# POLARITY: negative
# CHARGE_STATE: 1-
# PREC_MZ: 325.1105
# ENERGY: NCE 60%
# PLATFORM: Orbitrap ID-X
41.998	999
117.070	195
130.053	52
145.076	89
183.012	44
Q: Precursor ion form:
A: [M-H]-
Q: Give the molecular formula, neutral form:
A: C19H19ClN2O
Q: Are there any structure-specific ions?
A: 41.998 = cyanate
Q: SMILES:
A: N(N=C(CC)c1cccc(Cl)c1)C(=O)C1CC1c1ccccc1
